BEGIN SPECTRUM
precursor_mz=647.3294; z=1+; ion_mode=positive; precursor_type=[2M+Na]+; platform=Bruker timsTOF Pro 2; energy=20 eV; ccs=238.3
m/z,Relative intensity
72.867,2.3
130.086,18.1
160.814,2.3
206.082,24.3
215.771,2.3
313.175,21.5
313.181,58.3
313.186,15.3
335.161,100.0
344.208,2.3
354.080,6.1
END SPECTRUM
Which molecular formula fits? C16H20N6O.
